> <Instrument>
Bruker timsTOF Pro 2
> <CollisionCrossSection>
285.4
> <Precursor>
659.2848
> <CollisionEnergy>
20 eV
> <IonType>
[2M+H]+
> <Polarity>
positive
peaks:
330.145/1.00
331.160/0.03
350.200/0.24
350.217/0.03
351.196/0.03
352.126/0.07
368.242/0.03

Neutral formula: C17H19N3O4.
